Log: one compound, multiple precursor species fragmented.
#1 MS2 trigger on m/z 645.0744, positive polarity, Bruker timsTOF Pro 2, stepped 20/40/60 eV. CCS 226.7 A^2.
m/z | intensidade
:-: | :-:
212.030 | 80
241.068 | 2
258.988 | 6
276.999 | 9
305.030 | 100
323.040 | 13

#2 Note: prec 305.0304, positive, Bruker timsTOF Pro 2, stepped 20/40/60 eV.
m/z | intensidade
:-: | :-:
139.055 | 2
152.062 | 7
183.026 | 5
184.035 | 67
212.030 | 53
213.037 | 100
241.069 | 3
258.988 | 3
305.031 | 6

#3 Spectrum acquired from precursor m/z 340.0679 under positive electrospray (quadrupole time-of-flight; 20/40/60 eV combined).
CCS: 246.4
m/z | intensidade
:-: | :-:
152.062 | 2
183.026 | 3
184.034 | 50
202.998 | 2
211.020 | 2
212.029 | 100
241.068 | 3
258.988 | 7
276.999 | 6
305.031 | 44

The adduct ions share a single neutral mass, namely 322.0336 from 645.0744 as [2M+H]+, 322.0337 from 305.0304 as [M+H-H2O]+, 322.0341 from 340.0679 as [M+NH4]+.
What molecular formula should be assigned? C15H14O4S2
Can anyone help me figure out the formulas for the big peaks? from the [M+NH4]+ precursor, 305.031 C15H13O3S2+, 276.999 C13H9O3S2+, 258.988 C13H7O2S2+, 212.029 C13H8OS+, 184.034 C12H8S+
Top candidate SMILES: CCS(=O)(=O)c1ccc(Sc2ccccc2C(=O)O)cc1
Substance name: 2-{[4-(ethanesulfonyl)phenyl]sulfanyl}benzoic acid
